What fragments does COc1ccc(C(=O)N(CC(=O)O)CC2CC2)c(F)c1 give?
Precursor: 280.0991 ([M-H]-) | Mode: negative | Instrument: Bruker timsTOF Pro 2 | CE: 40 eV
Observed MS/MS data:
strong (>30%): 146.025 [C8H4NO2-]
medium (5-30%): 105.034 [C7H5O-] 164.017 [C8H3FNO2-]
CCS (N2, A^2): 177.4
